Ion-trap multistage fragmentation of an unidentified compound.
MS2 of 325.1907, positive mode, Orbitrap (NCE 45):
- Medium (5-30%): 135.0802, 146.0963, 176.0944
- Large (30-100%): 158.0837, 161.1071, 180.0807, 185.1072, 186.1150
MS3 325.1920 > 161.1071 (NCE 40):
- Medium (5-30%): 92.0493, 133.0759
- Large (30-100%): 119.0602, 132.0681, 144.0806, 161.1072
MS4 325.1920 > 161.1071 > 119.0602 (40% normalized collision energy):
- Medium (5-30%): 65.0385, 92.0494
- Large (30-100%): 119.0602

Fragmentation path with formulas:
C20H25N2O2+ -(C10H12O2)-> C10H13N2+ -(C3H6)-> C7H7N2+
- Fragmented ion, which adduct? [M+H]+
- Chemical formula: C20H24N2O2
- Give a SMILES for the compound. Cc1cccc(OCC(=O)Nc2ccccc2N2CCCC2)c1C
